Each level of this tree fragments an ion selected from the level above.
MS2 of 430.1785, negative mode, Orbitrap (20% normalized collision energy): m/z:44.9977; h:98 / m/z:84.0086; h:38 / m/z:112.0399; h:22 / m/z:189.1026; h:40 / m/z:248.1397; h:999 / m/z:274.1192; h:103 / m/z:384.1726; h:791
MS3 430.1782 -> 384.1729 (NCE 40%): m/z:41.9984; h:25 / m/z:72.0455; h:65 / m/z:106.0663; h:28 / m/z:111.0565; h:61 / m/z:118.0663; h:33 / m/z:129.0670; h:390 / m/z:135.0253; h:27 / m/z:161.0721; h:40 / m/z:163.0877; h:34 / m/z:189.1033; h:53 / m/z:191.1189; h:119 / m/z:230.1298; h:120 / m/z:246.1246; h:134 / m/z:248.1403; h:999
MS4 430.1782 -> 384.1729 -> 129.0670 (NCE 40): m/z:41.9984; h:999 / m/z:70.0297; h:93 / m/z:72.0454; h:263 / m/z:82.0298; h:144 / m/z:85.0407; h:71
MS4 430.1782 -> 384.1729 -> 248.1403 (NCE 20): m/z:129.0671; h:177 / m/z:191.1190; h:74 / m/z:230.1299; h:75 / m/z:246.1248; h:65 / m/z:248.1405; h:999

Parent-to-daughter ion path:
C22H25FN3O5- -(CH2O2)-> C21H23FN3O3- -(C16H14FNO)-> C5H9N2O2-
C22H25FN3O5- -(CH2O2)-> C21H23FN3O3- -(C8H5FO)-> C13H18N3O2-
1. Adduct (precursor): [M+HCOO]-
2. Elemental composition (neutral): C21H24FN3O3
3. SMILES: CCc1cnccc1CNC(=O)C1CC(O)CN1C(=O)Cc1ccccc1F
